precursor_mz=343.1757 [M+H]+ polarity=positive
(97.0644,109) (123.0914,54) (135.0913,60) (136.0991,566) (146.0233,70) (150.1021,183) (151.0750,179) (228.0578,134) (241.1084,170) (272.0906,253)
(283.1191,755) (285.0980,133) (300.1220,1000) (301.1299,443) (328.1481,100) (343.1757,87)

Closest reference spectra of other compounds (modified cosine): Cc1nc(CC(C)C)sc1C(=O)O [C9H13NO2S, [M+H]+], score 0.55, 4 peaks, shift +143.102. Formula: C18H22N4O3. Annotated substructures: ester, amide, methoxy, aniline nitrogen, benzene ring. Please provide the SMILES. CCN(c1ccc(NC(=O)c2cnc(C(=O)OC)cn2)cc1)C(C)C. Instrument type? Orbitrap ID-X. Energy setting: 30% (normalized).
